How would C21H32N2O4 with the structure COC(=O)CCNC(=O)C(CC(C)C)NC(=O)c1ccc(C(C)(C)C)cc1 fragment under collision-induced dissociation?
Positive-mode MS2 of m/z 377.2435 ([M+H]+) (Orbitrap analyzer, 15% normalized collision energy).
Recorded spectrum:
ion 104.0698: 27 / ion 161.0961: 8 / ion 246.1849: 29 / ion 274.1800: 100 / ion 377.2448: 2
